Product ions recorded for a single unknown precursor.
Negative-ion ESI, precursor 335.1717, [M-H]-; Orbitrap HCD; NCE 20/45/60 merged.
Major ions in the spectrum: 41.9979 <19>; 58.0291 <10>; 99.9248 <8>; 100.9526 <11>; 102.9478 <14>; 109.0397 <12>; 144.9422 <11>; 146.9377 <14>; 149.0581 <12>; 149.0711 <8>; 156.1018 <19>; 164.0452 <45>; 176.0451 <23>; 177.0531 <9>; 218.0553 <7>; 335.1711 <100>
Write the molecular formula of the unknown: C16H24N4O4. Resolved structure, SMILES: CCC(C)C(CO)NC(=O)CCc1c(C)[nH]c2cc(=O)[nH]n2c1=O.
